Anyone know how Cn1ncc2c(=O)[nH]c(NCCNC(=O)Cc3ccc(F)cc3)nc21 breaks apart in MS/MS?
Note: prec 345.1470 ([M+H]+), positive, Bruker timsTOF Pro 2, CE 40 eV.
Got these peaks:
(192.0885 100%) / (180.0827 85%) / (166.0728 66%) / (109.0450 59%) / (149.0466 23%) / (124.0513 12%) / (209.1151 6%) / (327.1371 5%) / (123.0669 4%) / (179.0981 3%) / (175.0618 2%) / (165.0779 2%) / (165.0654 2%)
Ion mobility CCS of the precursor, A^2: 181.9
